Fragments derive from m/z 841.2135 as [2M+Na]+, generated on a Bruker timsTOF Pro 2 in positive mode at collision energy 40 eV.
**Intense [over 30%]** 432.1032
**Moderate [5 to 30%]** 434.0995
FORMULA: C18H23N3O4S2
